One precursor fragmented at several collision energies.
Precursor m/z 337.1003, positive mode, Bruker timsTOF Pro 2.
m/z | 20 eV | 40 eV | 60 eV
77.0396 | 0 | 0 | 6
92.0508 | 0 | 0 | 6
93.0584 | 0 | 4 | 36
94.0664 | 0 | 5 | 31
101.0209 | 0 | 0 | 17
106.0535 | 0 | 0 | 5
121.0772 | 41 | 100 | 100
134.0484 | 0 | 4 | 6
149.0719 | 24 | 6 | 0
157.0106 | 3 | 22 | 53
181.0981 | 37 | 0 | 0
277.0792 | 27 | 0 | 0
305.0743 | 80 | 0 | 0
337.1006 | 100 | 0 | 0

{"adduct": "[M+H]+", "formula": "C16H14F2N2O4", "smiles": "O=C(OC)N(C)c1ccc(NC(=O)c2c(O)cc(F)cc2F)cc1"}
